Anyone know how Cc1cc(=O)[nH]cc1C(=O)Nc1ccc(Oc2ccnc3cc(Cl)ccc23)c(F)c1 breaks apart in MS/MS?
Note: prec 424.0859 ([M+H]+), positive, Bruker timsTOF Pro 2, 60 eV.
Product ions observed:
strong (>30%): 163.0191
medium (5-30%): 128.0496 289.0540 315.0335
weak (<5%): 136.0399 272.0273 290.0397 424.0869
Ion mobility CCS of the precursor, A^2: 209.7
